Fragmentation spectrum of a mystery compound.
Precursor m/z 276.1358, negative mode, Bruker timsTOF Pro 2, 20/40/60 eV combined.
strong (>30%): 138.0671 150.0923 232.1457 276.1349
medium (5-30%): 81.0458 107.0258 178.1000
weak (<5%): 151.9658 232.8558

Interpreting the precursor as [M-H]- gives M = 276.1358 + 1.0073, i.e. 277.1431 Da.
Mass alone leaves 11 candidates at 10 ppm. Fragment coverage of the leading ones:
C14H19N3O3 +1.6 ppm, 98%
C11H20FN3O4 -2.6 ppm, 98%
C12H24NO4P -4.4 ppm, 74%
C9H20ClN7O +4.7 ppm, 60%
C8H20N7O2P +5.3 ppm, 98%
Fragment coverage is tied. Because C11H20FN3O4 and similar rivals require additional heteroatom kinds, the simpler C14H19N3O3 is chosen (+1.6 ppm; RDBE 7).
The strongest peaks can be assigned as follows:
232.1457 C13H18N3O-, loss of carbon dioxide (CO2)
178.1000 C9H12N3O-, loss of C5H6O2
150.0923 C9H12NO-, loss of C5H6N2O2
138.0671 C6H8N3O-, loss of C8H10O2
107.0258 C5H3N2O-, loss of C9H15NO2
81.0458 C4H5N2-, loss of C10H13NO3
Rough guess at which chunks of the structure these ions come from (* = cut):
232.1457 *c1cnn(CC(=O)N(C)CC2CC=CCC2)c1
150.0923 *C(=O)N(C)CC1CC=CCC1
138.0671 *c1cnn(CC(=O)N(*)C)c1
81.0458 *Cn1cc(*)cn1
So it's CN(CC1CC=CCC1)C(=O)Cn1cc(C(=O)O)cn1, which fits C14H19N3O3.
